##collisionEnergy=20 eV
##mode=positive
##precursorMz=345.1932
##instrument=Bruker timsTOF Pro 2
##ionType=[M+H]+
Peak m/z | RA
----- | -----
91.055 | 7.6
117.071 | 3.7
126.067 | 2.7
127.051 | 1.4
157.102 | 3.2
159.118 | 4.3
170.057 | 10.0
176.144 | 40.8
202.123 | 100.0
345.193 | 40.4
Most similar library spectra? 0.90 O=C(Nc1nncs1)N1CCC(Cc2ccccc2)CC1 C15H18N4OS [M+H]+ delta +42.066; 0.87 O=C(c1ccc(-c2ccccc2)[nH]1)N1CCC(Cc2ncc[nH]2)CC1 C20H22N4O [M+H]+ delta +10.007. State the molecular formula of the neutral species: C18H24N4O3. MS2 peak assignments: 202.123 C13H16NO+, 176.144 C12H18N+, 170.057 C6H8N3O3+, 159.118 C12H15+, 157.102 C12H13+, 117.071 C9H9+, 91.055 C7H7+. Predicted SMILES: O=C(NCCN1C(=O)CNC1=O)N1CCC(Cc2ccccc2)CC1. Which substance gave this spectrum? 4-benzyl-N-[2-(2,5-dioxoimidazolidin-1-yl)ethyl]piperidine-1-carboxamide.
